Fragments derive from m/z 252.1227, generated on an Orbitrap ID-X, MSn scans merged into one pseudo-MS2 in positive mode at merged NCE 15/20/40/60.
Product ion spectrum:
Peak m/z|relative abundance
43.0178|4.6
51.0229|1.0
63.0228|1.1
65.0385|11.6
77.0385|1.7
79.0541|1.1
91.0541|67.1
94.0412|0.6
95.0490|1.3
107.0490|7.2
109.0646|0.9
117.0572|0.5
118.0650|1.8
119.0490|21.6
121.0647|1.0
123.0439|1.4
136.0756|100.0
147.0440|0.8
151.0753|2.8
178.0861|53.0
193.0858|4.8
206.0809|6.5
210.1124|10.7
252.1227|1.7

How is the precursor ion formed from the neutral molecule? [M+H]+. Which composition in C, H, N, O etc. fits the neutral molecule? C13H17NO4. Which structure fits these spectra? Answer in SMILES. CCOC(=O)C(Cc1ccc(O)cc1)NC(C)=O.
